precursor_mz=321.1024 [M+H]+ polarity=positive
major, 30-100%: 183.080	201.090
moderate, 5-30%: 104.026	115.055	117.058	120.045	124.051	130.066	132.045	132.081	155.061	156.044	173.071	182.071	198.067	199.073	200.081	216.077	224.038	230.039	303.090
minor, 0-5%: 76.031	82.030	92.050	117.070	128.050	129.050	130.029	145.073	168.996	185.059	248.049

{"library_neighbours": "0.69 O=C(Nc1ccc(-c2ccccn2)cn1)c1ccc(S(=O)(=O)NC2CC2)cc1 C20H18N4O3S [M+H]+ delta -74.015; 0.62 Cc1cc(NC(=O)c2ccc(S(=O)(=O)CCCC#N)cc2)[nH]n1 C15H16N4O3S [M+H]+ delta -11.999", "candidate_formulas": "C14H16N4O3S (+2.5 ppm), C9H17ClN8OS (+5.2 ppm), C11H20N4O3S2 (-8.0 ppm), C18H18ClFO2 (-8.8 ppm); 72 CHNOPSFCl formulas within 10 ppm", "formula": "C14H16N4O3S", "precursor_ion": "C14H17N4O3S+", "fragments": "303.090 C14H15N4O2S+, 224.038 C10H10NO3S+, 200.081 C11H10N3O+, 198.067 C11H8N3O+, 182.071 C11H8N3+, 124.051 C5H6N3O+, 120.045 C7H6NO+, 76.031 C6H4+", "groups": "amide, sulfonamide, benzene ring, pyrazole", "smiles": "Cc1c[nH]nc1NC(=O)c1cccc(S(=O)(=O)NC2CC2)c1", "name": "3-(cyclopropylsulfamoyl)-N-(4-methyl-1H-pyrazol-3-yl)benzamide", "instrument": "Bruker timsTOF Pro 2", "collision_energy": "40 eV", "ccs": "180.7"}
